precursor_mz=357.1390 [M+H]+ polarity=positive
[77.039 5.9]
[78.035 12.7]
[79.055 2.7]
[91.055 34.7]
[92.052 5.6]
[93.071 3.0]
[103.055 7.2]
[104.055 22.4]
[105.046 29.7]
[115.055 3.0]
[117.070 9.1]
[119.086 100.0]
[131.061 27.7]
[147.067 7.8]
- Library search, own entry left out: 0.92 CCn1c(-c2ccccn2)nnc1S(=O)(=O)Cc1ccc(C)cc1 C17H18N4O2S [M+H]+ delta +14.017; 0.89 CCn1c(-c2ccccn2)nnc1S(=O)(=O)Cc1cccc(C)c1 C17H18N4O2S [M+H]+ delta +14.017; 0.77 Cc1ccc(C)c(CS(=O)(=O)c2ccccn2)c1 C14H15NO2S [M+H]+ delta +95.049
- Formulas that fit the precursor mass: C18H20N4O2S (+2.9 ppm), C20H21ClN2O2 (+7.2 ppm), C11H22F5N2O3P (+8.2 ppm); 84 CHNOPSFCl formulas within 10 ppm
- Which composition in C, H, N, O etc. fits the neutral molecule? C18H20N4O2S
- Label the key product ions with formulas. 147.067 C7H7N4+, 119.086 C9H11+, 117.070 C9H9+, 103.055 C8H7+, 93.071 C7H9+, 91.055 C7H7+, 78.035 C5H4N+, 77.039 C6H5+
- Suggested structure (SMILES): CCn1c(-c2ccccn2)nnc1S(=O)(=O)Cc1ccc(C)c(C)c1
- MS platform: Bruker timsTOF Pro 2
- CE: 60 eV
- CCS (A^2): 268.0
